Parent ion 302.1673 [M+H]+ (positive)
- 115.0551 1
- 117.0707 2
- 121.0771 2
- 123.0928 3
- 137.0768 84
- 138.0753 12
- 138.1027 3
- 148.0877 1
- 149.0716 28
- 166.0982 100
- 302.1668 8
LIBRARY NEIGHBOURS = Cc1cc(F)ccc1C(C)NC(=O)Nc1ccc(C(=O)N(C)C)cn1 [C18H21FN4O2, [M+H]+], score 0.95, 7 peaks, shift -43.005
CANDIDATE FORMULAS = C15H25FNO2P (-2.2 ppm), C17H20FN3O (+3.3 ppm), C17H23N3S (-4.1 ppm), C7H18F3N9O (+4.6 ppm); 20 CHNOPSFCl formulas within 10 ppm
FORMULA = C17H20FN3O
SMILES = Cc1ccc(C(C)NC(=O)c2cn(C)nc2C2CC2)cc1F
INSTRUMENT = Bruker timsTOF Pro 2
COLLISION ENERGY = 20 eV
CCS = 172.2
